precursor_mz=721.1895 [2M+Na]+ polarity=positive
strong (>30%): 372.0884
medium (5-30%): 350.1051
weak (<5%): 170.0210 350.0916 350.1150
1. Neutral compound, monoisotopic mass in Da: 349.0993
2. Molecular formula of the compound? C17H17ClFN3O2
3. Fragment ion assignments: 372.0884 C17H17ClFN3NaO2+
4. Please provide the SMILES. O=C(NCc1ccc(Cl)cn1)N1CCOC(c2cccc(F)c2)C1
5. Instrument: Bruker timsTOF Pro 2
6. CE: 20 eV
7. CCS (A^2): 246.5
